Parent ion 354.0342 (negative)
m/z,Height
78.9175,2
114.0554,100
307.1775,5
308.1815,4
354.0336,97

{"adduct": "[M-H]-", "neutral_mass": "355.0419", "formula": "C15H18BrNO4", "precursor_ion": "C15H17BrNO4-", "fragments": "114.0554 C5H8NO2-", "groups": "carboxylic acid, amide, methoxy, benzene ring, pyrrolidine, aryl bromide", "smiles": "COc1ccc(CCC(=O)N2CCCC2C(=O)O)cc1Br", "instrument": "Bruker timsTOF Pro 2", "collision_energy": "20 eV", "ccs": "182.6"}
